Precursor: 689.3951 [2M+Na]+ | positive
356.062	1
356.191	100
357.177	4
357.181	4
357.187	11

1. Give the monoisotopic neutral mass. 333.2028
2. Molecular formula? C16H26F3N3O
3. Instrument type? Bruker timsTOF Pro 2
4. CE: 60 eV
5. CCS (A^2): 249.9
